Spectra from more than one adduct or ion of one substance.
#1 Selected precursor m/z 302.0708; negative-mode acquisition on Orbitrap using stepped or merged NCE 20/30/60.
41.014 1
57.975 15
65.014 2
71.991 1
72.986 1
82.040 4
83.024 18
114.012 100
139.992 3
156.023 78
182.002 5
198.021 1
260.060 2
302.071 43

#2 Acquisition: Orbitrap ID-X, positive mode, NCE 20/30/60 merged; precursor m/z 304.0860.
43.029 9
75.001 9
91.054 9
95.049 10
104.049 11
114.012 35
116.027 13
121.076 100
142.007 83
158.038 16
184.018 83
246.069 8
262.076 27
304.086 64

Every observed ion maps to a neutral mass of 303.0781 from 302.0708 as [M-H]-; 303.0787 from 304.0860 as [M+H]+.
FORMULA	C13H13N5O2S
FRAGMENTS	from the [M-H]- precursor, 182.002 C6H4N3O2S-; 156.023 C5H6N3OS-; 139.992 C4H2N3OS-; 114.012 C3H4N3S-; 83.024 C3H3N2O-
SMILES	C(=NNC(=O)Cc1nnc(NC(C)=O)s1)c1ccccc1
